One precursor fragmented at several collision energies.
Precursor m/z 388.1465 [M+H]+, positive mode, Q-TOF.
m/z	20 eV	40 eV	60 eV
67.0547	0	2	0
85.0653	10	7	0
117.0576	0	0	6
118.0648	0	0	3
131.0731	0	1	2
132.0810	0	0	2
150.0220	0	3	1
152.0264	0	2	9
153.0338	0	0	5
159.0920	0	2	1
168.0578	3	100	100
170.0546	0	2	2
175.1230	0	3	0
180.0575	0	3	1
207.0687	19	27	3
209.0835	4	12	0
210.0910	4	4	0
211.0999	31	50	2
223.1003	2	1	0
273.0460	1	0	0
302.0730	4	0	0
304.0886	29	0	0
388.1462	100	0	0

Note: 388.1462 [C17H27ClN3O3S+] is the top peak at low CE, replaced by 168.0578 [C9H11ClN+] once the energy is high.
{"fragments": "304.0886 C12H19ClN3O2S+, 211.0999 C11H16ClN2+, 209.0835 C11H14ClN2+, 207.0687 C11H12ClN2+, 168.0578 C9H11ClN+", "formula": "C17H26ClN3O3S", "smiles": "C1CN(c2c(C)cccc2Cl)CCN1S(=O)(=O)N(C)C1CCOCC1"}
